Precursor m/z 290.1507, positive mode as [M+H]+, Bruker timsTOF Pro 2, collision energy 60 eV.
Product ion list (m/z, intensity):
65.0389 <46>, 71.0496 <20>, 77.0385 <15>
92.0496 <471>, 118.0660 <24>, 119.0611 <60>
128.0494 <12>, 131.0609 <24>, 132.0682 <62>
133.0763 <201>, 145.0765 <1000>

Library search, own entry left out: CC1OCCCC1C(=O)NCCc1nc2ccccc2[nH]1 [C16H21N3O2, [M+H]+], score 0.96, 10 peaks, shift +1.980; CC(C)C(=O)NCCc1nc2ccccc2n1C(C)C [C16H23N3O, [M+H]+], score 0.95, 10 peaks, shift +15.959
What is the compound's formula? C15H19N3O3
Identify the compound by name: N-[2-(1H-1,3-benzodiazol-2-yl)ethyl]-4-hydroxyoxane-4-carboxamide
Give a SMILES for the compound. O=C(NCCc1nc2ccccc2[nH]1)C1(O)CCOCC1
